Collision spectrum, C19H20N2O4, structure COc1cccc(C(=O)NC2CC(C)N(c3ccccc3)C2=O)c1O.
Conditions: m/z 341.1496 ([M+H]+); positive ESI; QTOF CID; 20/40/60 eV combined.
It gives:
m_z = [151.040,341.150,120.082,191.119,108.021,136.016,174.092]
intensity = [100,19,19,15,13,10,8]
ann = ["C8H7O3+","C19H21N2O4+","C8H10N+","C11H15N2O+","C6H4O2+","","C11H12NO+"]
